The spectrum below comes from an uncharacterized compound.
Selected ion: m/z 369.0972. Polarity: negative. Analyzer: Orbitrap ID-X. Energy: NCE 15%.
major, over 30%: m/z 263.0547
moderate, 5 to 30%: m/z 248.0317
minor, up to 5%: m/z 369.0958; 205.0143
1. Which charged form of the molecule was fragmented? [M-H]-
2. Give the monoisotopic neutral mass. 370.1053
3. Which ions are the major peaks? 263.0547 C13H11O6-; 248.0317 C12H8O6-
4. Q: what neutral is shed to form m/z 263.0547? C7H6O
5. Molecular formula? C20H18O7
6. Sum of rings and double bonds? 12
7. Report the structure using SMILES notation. COC(=O)C1(Cc2ccc(O)cc2)OC(=O)C(OC)=C1c1ccc(O)cc1
8. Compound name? 2-O-methylbutyrolactone II
9. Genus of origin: Aspergillus
